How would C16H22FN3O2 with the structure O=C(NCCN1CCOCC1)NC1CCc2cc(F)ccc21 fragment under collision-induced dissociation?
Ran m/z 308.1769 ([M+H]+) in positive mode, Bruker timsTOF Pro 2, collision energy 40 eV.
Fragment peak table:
157.098:14[C7H13N2O2+] 135.061:100[C9H8F+] 133.046:4[C9H6F+] 131.118:4[C6H15N2O+] 115.055:9 114.092:40[C6H12NO+] 109.046:3[C7H6F+] 87.057:40[C3H7N2O+]
